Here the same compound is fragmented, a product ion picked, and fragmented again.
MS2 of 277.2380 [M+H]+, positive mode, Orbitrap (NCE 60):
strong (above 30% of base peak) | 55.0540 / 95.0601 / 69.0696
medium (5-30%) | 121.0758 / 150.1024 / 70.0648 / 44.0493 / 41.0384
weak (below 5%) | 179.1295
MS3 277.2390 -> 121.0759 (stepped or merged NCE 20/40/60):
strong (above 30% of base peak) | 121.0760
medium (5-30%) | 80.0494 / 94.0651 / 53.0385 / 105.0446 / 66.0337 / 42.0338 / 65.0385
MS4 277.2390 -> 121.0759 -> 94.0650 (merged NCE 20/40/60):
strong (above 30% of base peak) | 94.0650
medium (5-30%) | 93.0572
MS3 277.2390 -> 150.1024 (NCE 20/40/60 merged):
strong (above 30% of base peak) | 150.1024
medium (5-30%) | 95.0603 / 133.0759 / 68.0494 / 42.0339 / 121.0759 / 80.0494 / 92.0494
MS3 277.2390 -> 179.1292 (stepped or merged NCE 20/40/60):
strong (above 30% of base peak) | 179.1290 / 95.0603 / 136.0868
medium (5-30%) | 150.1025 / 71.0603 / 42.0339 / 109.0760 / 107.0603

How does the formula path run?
C16H29N4+ -(C9H20N2)-> C7H9N2+ -(CHN)-> C6H8N+
C16H29N4+ -(C8H17N)-> C8H12N3+
C16H29N4+ -(C7H14)-> C9H15N4+
FORMULA: C16H28N4
SMILES: Cn1cc(C2CN(CCC(C)(C)C3CC3)CC2N)cn1
